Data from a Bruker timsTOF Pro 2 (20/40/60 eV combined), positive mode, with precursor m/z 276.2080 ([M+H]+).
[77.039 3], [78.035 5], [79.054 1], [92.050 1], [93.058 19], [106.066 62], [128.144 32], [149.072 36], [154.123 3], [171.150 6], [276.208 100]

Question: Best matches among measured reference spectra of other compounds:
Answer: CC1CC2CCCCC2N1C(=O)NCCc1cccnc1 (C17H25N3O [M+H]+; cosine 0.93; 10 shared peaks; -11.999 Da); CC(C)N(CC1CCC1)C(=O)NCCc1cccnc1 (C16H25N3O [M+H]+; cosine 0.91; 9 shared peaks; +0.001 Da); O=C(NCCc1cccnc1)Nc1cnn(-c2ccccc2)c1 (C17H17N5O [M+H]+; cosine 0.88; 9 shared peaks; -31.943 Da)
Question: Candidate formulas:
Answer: C15H30ClNO (-3.2 ppm), C16H25N3O (+3.5 ppm), C9H22FN9 (+9.1 ppm); 6 CHNOPSFCl formulas within 10 ppm
Question: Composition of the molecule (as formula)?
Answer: C16H25N3O
Question: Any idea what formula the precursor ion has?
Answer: C16H26N3O+
Question: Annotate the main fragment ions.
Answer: 149.072 C8H9N2O+, 128.144 C8H18N+, 106.066 C7H8N+
Question: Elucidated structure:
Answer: C1CN(C(=O)NCCc2cccnc2)CC(C)CC1C
